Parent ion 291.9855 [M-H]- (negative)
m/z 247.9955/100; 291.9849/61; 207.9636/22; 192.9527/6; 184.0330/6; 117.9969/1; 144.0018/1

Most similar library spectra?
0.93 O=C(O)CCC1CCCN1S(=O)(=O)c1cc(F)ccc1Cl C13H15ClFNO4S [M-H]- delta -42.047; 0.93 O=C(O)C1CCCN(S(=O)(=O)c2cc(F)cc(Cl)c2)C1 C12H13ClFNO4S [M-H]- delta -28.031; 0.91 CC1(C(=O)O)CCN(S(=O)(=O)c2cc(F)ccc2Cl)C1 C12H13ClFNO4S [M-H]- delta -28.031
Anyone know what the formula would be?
C10H9ClFNO4S
Suggested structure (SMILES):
O=C1CC(NS(=O)(=O)c2cc(F)cc(Cl)c2)CO1
Instrument:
Bruker timsTOF Pro 2
Which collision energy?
20 eV
Collision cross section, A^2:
155.2
